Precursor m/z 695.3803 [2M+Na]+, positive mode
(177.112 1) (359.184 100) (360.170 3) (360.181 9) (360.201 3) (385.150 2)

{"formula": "C20H24N4O", "precursor_ion": "C40H48N8NaO2+", "smiles": "Cn1ccnc1CC1CCCN(C(=O)Cc2c[nH]c3ccccc23)C1", "instrument": "Bruker timsTOF Pro 2", "collision_energy": "40 eV", "ccs": "252.0"}
